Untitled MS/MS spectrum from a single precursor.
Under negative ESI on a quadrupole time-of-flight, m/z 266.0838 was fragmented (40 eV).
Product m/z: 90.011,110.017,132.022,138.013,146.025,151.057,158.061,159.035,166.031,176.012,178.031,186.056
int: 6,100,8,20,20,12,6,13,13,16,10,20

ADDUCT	[M-H]-
FORMULA	C13H14FNO4
RDBE	7
SMILES	COC(=O)CN(C(=O)c1ccc(O)cc1F)C1CC1
